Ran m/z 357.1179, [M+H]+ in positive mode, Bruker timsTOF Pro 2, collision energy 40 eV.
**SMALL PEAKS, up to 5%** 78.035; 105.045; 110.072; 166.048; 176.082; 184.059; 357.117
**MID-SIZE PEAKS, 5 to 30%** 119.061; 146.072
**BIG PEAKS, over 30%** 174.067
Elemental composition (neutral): C15H15F3N4O3. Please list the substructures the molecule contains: carboxylic acid; amide; pyrrolidine; pyrazole; pyrimidine; trifluoromethyl. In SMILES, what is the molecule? FC(F)(F)C1(C(=O)O)CCN(C(=O)c2cnc3cc(C)nn3c2C)C1. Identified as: 1-{2,7-dimethylpyrazolo[1,5-a]pyrimidine-6-carbonyl}-3-(trifluoromethyl)pyrrolidine-3-carboxylic acid.
